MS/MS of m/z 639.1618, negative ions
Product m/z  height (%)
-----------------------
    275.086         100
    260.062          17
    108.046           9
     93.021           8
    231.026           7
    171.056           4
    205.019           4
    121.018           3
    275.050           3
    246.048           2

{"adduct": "[2M-H]-", "formula": "C15H16N2O4S", "smiles": "CCC(NC(=O)c1cc(OC)cc(C(=O)O)n1)c1cccs1", "name": "4-methoxy-6-{[1-(thiophen-2-yl)propyl]carbamoyl}pyridine-2-carboxylic acid", "instrument": "Bruker timsTOF Pro 2", "collision_energy": "60 eV"}
